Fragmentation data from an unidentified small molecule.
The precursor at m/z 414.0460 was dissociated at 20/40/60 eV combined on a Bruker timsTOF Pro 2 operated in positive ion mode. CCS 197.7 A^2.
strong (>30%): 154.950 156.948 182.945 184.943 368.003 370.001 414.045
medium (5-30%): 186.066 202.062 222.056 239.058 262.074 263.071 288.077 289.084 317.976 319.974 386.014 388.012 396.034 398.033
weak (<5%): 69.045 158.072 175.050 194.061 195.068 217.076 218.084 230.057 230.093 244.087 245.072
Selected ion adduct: [M+H]+. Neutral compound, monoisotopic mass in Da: 413.0375. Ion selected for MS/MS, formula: C19H17BrN3O3+. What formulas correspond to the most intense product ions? 386.014 C17H13BrN3O3+; 368.003 C17H11BrN3O2+; 288.077 C17H10N3O2+; 182.945 C7H4BrO+; 154.950 C6H4Br+. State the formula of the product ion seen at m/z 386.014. C17H13BrN3O3+. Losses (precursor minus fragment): C2H4 (ethylene) to 386.014; C2H6O (ethanol) to 368.003. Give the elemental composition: C19H16BrN3O3. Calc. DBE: 13. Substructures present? ester; amide; benzene ring; imidazole; aryl bromide. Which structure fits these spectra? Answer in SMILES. CCOC(=O)c1ccc(-n2ccnc2)c(NC(=O)c2cccc(Br)c2)c1.
